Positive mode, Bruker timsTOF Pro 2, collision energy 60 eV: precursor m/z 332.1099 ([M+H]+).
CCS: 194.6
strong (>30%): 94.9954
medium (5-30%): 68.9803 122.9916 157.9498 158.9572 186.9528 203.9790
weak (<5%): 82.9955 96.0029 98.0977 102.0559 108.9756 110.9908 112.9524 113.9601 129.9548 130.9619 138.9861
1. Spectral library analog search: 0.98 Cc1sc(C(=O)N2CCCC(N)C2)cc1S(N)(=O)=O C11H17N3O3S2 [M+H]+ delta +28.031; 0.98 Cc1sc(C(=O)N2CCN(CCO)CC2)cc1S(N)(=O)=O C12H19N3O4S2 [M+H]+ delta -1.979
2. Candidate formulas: C13H21N3O3S2 (+0.6 ppm), C11H23FNO5PS (+2.3 ppm), C10H19F2N3O5S (+3.9 ppm), C12H20ClF2NO5 (+8.5 ppm); 64 CHNOPSFCl formulas within 10 ppm
3. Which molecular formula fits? C13H21N3O3S2
4. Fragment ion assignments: 186.9528 C6H3O3S2+, 158.9572 C5H3O2S2+, 94.9954 C5H3S+
5. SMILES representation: CNCC1CCN(C(=O)c2cc(S(N)(=O)=O)c(C)s2)CC1
6. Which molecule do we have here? 2-methyl-5-{4-[(methylamino)methyl]piperidine-1-carbonyl}thiophene-3-sulfonamide
